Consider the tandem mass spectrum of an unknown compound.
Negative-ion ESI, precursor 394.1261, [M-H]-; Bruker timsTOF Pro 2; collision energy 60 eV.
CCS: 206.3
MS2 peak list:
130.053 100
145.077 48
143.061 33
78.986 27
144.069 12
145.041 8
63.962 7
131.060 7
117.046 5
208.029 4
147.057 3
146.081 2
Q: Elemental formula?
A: C18H25N3O3S2
Q: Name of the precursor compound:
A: N-[3-(ethylsulfanyl)cyclopentyl]-2-[2-(methanesulfonylmethyl)-1H-1,3-benzodiazol-1-yl]acetamide
Q: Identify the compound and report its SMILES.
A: C(=O)(Cn1c(CS(C)(=O)=O)nc2ccccc21)NC1CCC(SCC)C1
